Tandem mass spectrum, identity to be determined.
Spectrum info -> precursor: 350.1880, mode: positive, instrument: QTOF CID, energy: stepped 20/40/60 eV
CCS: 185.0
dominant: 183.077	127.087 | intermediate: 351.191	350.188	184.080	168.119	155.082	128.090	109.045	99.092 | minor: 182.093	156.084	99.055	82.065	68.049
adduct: [M+H]+
precursor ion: C18H25FN3O3+
formula: C18H24FN3O3
name: 2-(4-ethyl-2,3-dioxopiperazin-1-yl)-N-[2-(2-fluorophenyl)-2-methylpropyl]acetamide
smiles: c1ccc(F)c(C(C)(C)CNC(=O)CN2CCN(CC)C(=O)C2=O)c1
